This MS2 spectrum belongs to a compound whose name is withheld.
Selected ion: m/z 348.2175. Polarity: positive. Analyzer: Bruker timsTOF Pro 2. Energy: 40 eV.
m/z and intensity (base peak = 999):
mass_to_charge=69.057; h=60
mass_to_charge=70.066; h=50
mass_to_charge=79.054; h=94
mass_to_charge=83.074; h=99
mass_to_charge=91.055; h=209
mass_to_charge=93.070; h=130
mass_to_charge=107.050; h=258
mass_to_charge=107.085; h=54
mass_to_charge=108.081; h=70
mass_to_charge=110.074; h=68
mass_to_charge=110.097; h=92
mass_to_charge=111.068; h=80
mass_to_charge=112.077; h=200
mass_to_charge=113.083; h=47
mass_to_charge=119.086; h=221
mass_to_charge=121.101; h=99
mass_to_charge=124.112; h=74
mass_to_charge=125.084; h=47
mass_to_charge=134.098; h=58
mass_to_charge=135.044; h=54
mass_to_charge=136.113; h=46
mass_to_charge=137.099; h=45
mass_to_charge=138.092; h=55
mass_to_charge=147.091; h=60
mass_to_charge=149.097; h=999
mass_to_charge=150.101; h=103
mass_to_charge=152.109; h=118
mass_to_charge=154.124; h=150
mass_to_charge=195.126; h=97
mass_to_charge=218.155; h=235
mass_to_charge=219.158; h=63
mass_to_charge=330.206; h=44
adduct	[M+H]+
neutral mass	347.2097
precursor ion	C20H30NO4+
fragments	218.155 C14H20NO+; 149.097 C10H13O+; 107.050 C7H7O+
diagnostic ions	91.055 = benzyl/tropylium
formula	C20H29NO4
rdbe	7
groups	amide, alcohol, benzene ring, pyrrolidine
smiles	CC(C)c1ccc(OCC(=O)N2CCCC2C2COCCC2O)cc1
name	1-[2-(4-hydroxyoxan-3-yl)pyrrolidin-1-yl]-2-[4-(propan-2-yl)phenoxy]ethan-1-one
